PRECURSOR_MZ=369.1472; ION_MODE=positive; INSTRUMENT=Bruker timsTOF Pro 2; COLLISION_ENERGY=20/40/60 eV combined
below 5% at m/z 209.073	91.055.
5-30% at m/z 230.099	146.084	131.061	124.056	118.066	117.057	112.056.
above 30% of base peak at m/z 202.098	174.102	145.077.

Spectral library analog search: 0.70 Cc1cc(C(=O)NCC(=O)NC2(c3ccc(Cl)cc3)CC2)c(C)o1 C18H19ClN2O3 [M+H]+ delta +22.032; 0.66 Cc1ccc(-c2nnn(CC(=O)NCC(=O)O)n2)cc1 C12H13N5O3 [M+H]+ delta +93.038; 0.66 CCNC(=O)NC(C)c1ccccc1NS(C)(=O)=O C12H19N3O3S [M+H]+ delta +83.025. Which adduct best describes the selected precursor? [M+H]+. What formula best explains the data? C18H17FN6O2. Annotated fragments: 209.073 C10H10FN2O2+; 131.061 C8H7N2+; 124.056 C7H7FN+; 118.066 C8H8N+; 112.056 C6H7FN+; 91.055 C7H7+. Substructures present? amide, benzene ring, aryl fluoride. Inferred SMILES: c1cc(NC(=O)CNC(=O)Cn2nnc(-c3ccccc3C)n2)ccc1F.
